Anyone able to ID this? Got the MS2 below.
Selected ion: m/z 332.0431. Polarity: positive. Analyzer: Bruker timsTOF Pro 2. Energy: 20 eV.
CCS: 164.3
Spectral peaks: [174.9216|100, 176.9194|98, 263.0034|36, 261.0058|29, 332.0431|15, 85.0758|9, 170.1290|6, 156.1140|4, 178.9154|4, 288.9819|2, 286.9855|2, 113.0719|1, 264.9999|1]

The [M+H]+ assignment implies a neutral mass of 332.0431 - 1.0073 = 331.0358 Da.
The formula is C12H18BrN3OS (+1.3 ppm, RDBE 5).
Can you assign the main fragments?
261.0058 C9H14BrN2S+, loss of C3H5NO
174.9216 C5H4BrS+, loss of C7H15N3O
170.1290 C8H16N3O+, loss of C4H3BrS
156.1140 C7H14N3O+, loss of C5H5BrS
85.0758 C4H9N2+, loss of C8H10BrNOS
Fragment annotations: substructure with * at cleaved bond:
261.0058 *N1CCC(NCc2sccc2Br)C1
174.9216 *Cc1sccc1Br
170.1290 *CNC1CCN(C(=O)NCC)C1
156.1140 *NC1CCN(C(=O)NCC)C1
Formula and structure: C12H18BrN3OS; CCNC(=O)N1CCC(NCc2sccc2Br)C1
Without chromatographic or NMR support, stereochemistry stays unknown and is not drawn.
